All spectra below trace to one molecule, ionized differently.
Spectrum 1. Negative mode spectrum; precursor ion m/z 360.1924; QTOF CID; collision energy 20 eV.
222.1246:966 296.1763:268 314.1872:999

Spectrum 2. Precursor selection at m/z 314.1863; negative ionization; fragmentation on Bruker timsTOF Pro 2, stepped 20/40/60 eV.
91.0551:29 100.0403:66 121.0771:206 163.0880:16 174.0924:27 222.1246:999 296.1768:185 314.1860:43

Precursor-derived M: 315.1942 from 360.1924 as [M+HCOO]-, 315.1936 from 314.1863 as [M-H]-.
- what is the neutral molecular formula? C18H25N3O2
- Major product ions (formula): from the [M+HCOO]- precursor, 314.1872 C18H24N3O2-; 296.1763 C18H22N3O-; 222.1246 C11H16N3O2-
- Structure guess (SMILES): Cc1n[nH]c(C)c1C(C)CC(=O)NCC(O)Cc1ccccc1
